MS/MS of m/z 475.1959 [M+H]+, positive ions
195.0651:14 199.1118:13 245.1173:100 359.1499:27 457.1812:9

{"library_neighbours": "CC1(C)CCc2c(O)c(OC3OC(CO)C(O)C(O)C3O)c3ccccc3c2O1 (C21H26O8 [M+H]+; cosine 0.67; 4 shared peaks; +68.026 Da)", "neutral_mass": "474.1890", "candidate_formulas": "C25H30O9 (-0.8 ppm), C24H28F2N4O2S (-3.1 ppm), C20H29F6N2O2P (+3.2 ppm), C26H26N4O5 (-3.6 ppm), C17H33F6N2O2PS (-3.9 ppm); 136 CHNOPSFCl formulas within 5 ppm", "formula": "C25H30O9", "fragments": "359.1499 C20H23O6+, 245.1173 C15H17O3+, 199.1118 C14H15O+, 195.0651 C10H11O4+", "np_class": "Terpenoids / Sesquiterpenoids", "smiles": "C=C1CC(OC(=O)C(=CCO)COC(=O)C(C)=CCO)C2C(=C)C(=O)OC2C2C(C)C(=O)CC12", "reported_from": "Perityle vaseyi, Perityle emoryi", "instrument": "Orbitrap ID-X", "collision_energy": "15% (normalized)"}
